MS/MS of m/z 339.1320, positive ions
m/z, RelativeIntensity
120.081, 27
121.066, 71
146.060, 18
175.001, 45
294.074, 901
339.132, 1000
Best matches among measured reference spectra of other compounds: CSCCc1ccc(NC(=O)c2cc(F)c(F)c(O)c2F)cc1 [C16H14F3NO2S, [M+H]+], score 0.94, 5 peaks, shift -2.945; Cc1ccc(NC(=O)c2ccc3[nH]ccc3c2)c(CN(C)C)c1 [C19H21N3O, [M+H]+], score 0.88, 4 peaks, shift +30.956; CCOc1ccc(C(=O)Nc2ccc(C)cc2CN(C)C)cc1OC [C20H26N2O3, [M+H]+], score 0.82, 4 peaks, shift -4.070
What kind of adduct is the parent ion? [M+H]+
Which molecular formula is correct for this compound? C17H17F3N2O2
What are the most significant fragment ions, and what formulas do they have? 294.074 C15H11F3NO2+, 175.001 C7H2F3O2+
Unsaturation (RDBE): 9
Canonical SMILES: CN(C)CCc1ccc(NC(=O)c2cc(F)c(F)c(O)c2F)cc1
Instrument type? Bruker timsTOF Pro 2
Collision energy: 20 eV
Collision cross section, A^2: 183.8
